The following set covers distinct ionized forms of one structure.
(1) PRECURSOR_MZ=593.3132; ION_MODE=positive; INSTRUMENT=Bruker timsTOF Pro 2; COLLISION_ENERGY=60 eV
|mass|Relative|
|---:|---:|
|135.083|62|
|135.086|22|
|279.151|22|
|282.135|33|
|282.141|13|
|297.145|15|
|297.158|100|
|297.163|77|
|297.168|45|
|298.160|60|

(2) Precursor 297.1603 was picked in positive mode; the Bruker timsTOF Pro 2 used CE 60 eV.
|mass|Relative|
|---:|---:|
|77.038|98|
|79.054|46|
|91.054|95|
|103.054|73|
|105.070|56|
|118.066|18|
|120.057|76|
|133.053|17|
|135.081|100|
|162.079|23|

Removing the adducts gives 296.1530 from 593.3132 as [2M+H]+, 296.1530 from 297.1603 as [M+H]+.
{"formula": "C18H20N2O2", "fragments": "from the [M+H]+ precursor, 135.081 C9H11O+, 120.057 C8H8O+, 103.054 C8H7+, 91.054 C7H7+, 77.038 C6H5+", "smiles": "C1Cc2cc(NCc3ccc(C)c(OC)c3)ccc2C(=O)N1", "name": "6-{[(3-methoxy-4-methylphenyl)methyl]amino}-1,2,3,4-tetrahydroisoquinolin-1-one"}
